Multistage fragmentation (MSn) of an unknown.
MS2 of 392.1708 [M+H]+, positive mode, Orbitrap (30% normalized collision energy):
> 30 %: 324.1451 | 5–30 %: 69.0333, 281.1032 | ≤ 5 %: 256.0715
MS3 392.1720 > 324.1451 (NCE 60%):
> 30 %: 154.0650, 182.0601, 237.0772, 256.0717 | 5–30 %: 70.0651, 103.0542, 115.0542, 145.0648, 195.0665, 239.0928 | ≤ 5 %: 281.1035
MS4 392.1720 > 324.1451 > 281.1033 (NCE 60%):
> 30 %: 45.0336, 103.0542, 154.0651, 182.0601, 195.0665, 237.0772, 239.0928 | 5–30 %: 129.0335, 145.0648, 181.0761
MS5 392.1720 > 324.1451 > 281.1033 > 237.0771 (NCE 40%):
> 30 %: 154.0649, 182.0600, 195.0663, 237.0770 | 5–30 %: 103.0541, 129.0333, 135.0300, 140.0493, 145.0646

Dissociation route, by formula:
C21H22N5O3+ -(C4H4O)-> C17H18N5O2+ -(C2H5N)-> C15H13N4O2+ -(C2H4O)-> C13H9N4O+
formula	C21H21N5O3
smiles	[nH]1c(C(=O)N2CCN(C(=O)C3CC3)CC2)cc2nc(-c3ccccc3)cc(=O)n12
